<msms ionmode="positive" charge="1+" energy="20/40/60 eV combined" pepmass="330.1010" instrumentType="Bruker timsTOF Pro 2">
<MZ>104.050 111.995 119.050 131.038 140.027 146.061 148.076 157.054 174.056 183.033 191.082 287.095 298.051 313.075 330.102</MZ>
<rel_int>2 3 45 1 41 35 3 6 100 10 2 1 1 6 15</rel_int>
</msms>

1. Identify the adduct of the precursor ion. [M+H]+
2. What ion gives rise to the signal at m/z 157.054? C7H10ClN2+
3. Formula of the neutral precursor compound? C17H16ClN3O2
4. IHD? 11
5. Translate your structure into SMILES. COc1ccc2[nH]c(C(=O)NC(C)c3ccc(Cl)cn3)cc2c1
6. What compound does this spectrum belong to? N-[(1S)-1-(5-chloropyridin-2-yl)ethyl]-5-methoxy-1H-indole-2-carboxamide
